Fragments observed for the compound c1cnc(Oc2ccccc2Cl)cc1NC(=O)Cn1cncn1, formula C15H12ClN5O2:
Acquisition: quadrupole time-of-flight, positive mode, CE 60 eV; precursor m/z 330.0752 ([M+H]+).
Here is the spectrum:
- mid-size peaks (5–30 %): 211.051 [C12H7N2O2+],93.045 [C5H5N2+],170.061 [C11H8NO+],185.072 [C11H9N2O+],119.025 [C6H3N2O+],247.027 [C12H8ClN2O2+],169.052,111.000 [C6H4Cl+]
- big peaks (> 30 %): 105.045 [C6H5N2+],197.072 [C12H9N2O+],78.034 [C5H4N+],233.048 [C12H10ClN2O+]
Collision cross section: 175.5
